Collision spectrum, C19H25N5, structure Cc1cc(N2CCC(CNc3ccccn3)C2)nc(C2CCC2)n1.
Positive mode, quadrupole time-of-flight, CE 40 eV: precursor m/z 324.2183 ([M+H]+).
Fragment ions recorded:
107.0613 (9, C6H7N2+), 148.0878 (18, C8H10N3+), 161.1079 (8, C10H13N2+), 174.1032 (4, C10H12N3+), 202.1347 (37, C12H16N3+), 296.1878 (100, C17H22N5+), 324.2196 (12, C19H26N5+)
Ion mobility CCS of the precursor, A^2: 178.7
